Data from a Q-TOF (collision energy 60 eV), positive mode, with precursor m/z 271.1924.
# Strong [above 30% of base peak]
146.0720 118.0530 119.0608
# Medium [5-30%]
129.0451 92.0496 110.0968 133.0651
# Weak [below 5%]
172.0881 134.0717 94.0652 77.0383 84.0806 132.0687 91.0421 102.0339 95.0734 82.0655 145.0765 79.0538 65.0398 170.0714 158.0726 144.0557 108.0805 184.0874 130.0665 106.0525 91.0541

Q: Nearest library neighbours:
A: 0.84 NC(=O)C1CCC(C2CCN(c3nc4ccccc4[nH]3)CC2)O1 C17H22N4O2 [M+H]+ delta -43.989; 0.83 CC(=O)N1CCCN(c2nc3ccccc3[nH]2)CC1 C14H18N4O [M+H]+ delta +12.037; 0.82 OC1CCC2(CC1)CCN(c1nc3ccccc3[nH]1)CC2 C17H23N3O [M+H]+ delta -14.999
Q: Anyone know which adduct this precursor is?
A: [M+H]+
Q: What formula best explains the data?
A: C16H22N4
Q: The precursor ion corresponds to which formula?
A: C16H23N4+
Q: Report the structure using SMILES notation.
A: C1CC2C(CCCN2C)CN1c1nc2ccccc2[nH]1
